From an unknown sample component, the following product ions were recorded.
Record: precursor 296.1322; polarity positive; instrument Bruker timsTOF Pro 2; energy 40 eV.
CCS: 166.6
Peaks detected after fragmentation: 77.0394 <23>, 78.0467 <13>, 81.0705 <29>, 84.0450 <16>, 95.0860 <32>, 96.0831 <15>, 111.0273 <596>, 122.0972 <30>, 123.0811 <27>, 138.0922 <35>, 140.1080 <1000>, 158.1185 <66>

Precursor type [M+H]+; M(neutral) = 296.1322 - 1.0073 = 295.1249 Da.
Formula: C15H21NO3S, +2.4 ppm, RDBE 6 (one of 21 candidates at 10 ppm).
Fragment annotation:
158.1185 C8H16NO2+, loss of C7H6OS
140.1080 C8H14NO+, loss of C7H8O2S
138.0922 C8H12NO+, loss of C7H10O2S
122.0972 C8H12N+, loss of C7H10O3S
111.0273 C6H7S+, loss of C9H15NO3
95.0860 C7H11+, loss of C8H11NO3S
Give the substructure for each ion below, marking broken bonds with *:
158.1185 *N1CCCCC1CCC(=O)O
111.0273 *Cc1ccc(C)s1
Solution: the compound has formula C15H21NO3S and SMILES Cc1ccc(CC(=O)N2CCCCC2CCC(=O)O)s1.
